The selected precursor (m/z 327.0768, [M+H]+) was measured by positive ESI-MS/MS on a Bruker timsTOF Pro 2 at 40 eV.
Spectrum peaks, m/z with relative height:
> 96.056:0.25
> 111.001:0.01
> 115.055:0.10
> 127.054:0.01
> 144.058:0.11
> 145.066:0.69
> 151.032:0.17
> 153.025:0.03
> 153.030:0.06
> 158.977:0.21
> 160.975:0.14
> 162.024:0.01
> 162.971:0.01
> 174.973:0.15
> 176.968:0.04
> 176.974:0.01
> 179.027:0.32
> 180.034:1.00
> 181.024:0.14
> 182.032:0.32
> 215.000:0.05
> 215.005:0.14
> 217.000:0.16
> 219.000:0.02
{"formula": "C14H16Cl2N4O", "rdbe": "8", "groups": "secondary amine; benzene ring; aryl chloride", "smiles": "Cn1ncc(CNC2CCCOc3c2ccc(Cl)c3Cl)n1", "name": "8,9-dichloro-N-[(2-methyl-2H-1,2,3-triazol-4-yl)methyl]-2,3,4,5-tetrahydro-1-benzoxepin-5-amine"}
